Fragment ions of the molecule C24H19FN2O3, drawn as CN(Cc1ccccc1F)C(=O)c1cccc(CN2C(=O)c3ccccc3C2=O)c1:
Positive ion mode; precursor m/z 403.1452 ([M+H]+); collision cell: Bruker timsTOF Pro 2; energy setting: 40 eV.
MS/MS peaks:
large, above 30% of base peak	109.0449
medium, 5-30%	160.0395, 236.0711, 264.0657, 277.0974
small, below 5%	83.0290, 119.0491, 130.0288
Ion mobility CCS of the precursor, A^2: 194.7
